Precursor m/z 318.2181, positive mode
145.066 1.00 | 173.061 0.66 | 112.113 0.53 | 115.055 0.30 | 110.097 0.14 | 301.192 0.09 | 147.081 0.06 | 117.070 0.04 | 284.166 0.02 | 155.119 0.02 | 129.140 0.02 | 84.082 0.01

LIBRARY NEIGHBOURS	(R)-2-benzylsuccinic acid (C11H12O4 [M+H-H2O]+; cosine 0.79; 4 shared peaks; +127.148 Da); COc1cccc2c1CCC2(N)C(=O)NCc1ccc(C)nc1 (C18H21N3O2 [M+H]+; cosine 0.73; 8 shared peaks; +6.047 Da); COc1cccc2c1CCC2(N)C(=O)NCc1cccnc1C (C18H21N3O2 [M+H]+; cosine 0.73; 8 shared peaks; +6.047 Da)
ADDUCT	[M+H]+
FORMULA	C18H27N3O2
FRAGMENTS	173.061 C11H9O2+; 145.066 C10H9O+; 112.113 C7H14N+
NAME	1-amino-4-methoxy-N-[(4-methylpiperidin-4-yl)methyl]-2,3-dihydro-1H-indene-1-carboxamide
SMILES	c1cc(OC)c2c(c1)C(N)(C(=O)NCC1(C)CCNCC1)CC2
INSTRUMENT	Bruker timsTOF Pro 2
COLLISION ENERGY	40 eV
CCS	178.6
